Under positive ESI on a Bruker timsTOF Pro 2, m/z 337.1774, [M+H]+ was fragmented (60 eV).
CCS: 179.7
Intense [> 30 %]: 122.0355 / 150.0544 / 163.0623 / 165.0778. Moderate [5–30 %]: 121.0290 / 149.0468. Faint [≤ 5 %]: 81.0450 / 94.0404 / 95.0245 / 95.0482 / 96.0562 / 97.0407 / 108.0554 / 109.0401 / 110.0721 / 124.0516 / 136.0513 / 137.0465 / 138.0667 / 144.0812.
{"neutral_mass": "336.1699", "precursor_ion": "C18H21N6O+", "formula": "C18H20N6O", "groups": "aniline nitrogen; nitrile; urea; benzene ring; pyrimidine", "name": "5-(cyanomethyl)-N-[2-(dimethylamino)pyrimidin-5-yl]-1,2,3,4-tetrahydroisoquinoline-2-carboxamide", "smiles": "CN(C)c1ncc(NC(=O)N2CCc3c(CC#N)cccc3C2)cn1"}
